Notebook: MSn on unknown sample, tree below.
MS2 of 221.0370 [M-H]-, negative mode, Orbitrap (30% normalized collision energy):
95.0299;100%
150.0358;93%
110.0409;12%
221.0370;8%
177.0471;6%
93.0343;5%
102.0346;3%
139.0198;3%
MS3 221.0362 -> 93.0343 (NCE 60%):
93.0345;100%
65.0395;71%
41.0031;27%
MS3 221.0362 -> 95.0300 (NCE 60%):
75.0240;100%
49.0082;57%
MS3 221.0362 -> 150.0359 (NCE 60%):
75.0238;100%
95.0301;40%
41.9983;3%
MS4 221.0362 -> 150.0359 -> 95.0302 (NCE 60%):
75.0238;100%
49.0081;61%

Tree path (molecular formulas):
C10H6FN2O3- -(C4H2N2O3)-> C6H4F-
{"formula": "C10H7FN2O3", "smiles": "O=C(O)c1nn(-c2ccccc2F)cc1O"}
